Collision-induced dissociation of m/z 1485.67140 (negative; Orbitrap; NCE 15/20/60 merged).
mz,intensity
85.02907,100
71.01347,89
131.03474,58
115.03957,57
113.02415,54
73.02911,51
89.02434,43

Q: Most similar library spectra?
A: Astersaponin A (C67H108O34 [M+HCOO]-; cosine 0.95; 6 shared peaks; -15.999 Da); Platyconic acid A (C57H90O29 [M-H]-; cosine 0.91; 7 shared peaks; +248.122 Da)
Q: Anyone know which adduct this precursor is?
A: [M+HCOO]-
Q: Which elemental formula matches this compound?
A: C67H108O33
Q: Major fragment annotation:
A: 131.03474 C5H7O4-, 115.03957 C5H7O3-, 113.02415 C5H5O3-, 89.02434 C3H5O3-, 85.02907 C4H5O2-, 73.02911 C3H5O2-, 71.01347 C3H3O2-
Q: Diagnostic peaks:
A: 113.02415 = hexuronic-acid or hexose ring fragment
Q: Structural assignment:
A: OC1C(O)C(COC2OCC(O)C(O)C2O)OC(OC2CCC3(C)C(CCC4(C)C3CC=C3C5CC(C)(C)CCC5(C(=O)OC5OCC(O)C(O)C5OC5OC(C)C(OC6OCC(O)C(OC7OCC(O)C(O)C7O)C6O)C(OC6OCC(O)(CO)C6O)C5O)C(O)CC34C)C2(C)C)C1O
Q: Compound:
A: Astersaponin B
Q: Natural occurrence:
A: Aster tataricus
